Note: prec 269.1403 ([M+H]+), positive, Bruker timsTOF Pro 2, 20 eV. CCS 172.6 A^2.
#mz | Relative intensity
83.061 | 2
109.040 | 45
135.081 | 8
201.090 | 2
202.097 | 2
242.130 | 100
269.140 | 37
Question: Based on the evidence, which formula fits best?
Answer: C15H16N4O
Question: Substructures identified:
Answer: amide; nitrile; benzene ring; pyrazole
Question: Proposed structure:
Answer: Cn1cc(C(=O)Nc2ccc(C(C)(C)C#N)cc2)cn1
